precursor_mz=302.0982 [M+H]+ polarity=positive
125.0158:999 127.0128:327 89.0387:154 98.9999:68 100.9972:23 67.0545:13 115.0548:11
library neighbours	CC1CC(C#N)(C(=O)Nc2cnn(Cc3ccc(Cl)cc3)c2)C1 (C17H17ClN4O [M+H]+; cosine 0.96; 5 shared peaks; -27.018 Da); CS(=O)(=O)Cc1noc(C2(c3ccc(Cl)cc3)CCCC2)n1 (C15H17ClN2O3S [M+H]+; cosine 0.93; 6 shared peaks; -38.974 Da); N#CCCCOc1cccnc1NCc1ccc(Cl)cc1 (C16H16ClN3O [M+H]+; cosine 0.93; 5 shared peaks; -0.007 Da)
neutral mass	301.0903
formula	C14H20ClNO2S
groups	sulfone; secondary amine; benzene ring; aryl chloride
smiles	CC(Cc1ccc(Cl)cc1)NCC1CCCS1(=O)=O
instrument	Bruker timsTOF Pro 2
collision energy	60 eV
ccs	167.0
